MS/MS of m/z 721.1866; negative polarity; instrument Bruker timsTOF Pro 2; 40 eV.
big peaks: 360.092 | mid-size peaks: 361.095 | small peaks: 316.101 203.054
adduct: [2M-H]-
formula: C18H19NO5S
fragments: 360.092 C18H18NO5S-; 316.101 C17H18NO3S-
smiles: COc1ccc(-c2cc(C(=O)N3CCOC(C(=O)O)C3)sc2C)cc1
